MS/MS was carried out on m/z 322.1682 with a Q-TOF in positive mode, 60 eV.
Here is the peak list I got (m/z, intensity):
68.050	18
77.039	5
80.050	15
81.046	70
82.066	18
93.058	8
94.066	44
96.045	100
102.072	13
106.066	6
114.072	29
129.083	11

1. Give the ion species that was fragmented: [M+H]+
2. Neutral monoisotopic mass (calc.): 321.1601
3. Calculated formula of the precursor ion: C15H21FN5O2+
4. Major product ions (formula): 129.083 C6H10FN2+; 114.072 C6H9FN+; 102.072 C5H9FN+; 82.066 C5H8N+; 68.050 C4H6N+
5. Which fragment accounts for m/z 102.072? C5H9FN+
6. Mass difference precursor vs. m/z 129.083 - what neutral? C9H11N3O2
7. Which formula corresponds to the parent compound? C15H20FN5O2
8. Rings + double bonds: 8
9. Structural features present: amide; tertiary amine; pyrrolidine; pyrazole
10. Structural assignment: Cc1cc(CN2CC(F)CC2CNC(=O)Cn2cccn2)on1
11. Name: N-{[(2S,4S)-4-fluoro-1-[(3-methyl-1,2-oxazol-5-yl)methyl]pyrrolidin-2-yl]methyl}-2-(1H-pyrazol-1-yl)acetamide
